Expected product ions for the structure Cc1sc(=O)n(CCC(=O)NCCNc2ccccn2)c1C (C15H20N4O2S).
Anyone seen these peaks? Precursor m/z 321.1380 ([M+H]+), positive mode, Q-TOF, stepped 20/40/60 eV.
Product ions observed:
mz,intensity
95.061,8
98.060,51
114.038,16
121.076,36
130.032,40
142.033,13
174.103,53
175.101,8
184.043,31
192.113,22
303.128,15
321.138,100
